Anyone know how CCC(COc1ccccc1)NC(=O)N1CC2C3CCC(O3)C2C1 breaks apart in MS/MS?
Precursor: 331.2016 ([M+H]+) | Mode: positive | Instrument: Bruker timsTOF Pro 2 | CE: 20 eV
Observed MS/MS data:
> 30 % | 140.108 [C8H14NO+]; 331.202 [C19H27N2O3+]
5–30 % | 166.087 [C9H12NO2+]; 237.160 [C13H21N2O2+]
≤ 5 % | 95.086 [C7H11+]; 122.097 [C8H12N+]
Ion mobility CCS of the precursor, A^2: 183.6
